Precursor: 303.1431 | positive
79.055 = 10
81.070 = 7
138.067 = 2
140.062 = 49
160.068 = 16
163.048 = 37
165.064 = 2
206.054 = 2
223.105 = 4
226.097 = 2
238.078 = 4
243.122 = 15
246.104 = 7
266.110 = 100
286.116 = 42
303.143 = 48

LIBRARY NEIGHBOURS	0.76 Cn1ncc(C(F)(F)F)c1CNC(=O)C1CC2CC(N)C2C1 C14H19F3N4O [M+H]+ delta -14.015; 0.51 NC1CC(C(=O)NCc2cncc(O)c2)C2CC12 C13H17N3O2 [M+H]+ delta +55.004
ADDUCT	[M+H]+
FORMULA	C13H17F3N4O
FRAGMENTS	286.116 C13H15F3N3O+, 266.110 C13H14F2N3O+, 243.122 C13H15N4O+, 163.048 C6H6F3N2+, 160.068 C6H8F2N3+, 140.062 C6H7FN3+, 81.070 C6H9+, 79.055 C6H7+
RDBE	6
SMILES	Cn1ncc(C(F)(F)F)c1CNC(=O)C1CC(N)C2CC12
INSTRUMENT	Bruker timsTOF Pro 2
COLLISION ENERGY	20 eV
CCS	168.4
